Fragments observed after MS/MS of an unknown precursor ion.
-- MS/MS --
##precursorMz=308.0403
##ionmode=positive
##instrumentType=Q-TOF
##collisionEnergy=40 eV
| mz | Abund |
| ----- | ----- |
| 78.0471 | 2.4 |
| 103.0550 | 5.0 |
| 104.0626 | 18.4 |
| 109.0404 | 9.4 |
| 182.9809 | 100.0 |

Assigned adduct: [M+H]+. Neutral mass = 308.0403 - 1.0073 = 307.0330 Da.
Elemental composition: C13H14BrN3O, +3.3 ppm, RDBE 8.
Going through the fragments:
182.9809 C8H8Br+, loss of C5H7N3O
109.0404 C5H5N2O+, loss of C8H10BrN
104.0626 C8H8+, loss of C5H7BrN3O
103.0550 C8H7+, loss of C5H8BrN3O
Substructures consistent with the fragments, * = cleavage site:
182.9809 *Cc1cc(Br)ccc1C
109.0404 *C(=O)c1cnn(C)c1
104.0626 *Cc1cc(*)ccc1C
103.0550 *Cc1cc(*)ccc1C
Matched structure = N-[(5-bromo-2-methylphenyl)methyl]-1-methyl-1H-pyrazole-4-carboxamide, C13H14BrN3O, Cc1ccc(Br)cc1CNC(=O)c1cnn(C)c1
